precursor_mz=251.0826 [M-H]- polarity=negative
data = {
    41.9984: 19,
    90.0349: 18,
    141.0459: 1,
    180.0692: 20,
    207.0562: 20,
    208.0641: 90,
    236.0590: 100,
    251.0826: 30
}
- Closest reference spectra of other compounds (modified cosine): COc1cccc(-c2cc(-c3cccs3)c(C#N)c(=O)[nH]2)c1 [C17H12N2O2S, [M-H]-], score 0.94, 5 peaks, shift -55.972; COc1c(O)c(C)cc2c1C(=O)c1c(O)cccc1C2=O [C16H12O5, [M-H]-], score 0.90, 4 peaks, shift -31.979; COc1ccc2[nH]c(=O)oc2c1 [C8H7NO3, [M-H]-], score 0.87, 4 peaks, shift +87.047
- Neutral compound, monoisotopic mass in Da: 252.0899
- Neutral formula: C15H12N2O2
- Which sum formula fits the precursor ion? C15H11N2O2-
- Proposed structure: COc1cccc(-c2nc(=O)c3ccccc3[nH]2)c1
- MS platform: Orbitrap ID-X, MSn scans merged into one pseudo-MS2
- Which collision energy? merged NCE 20/40/45/60
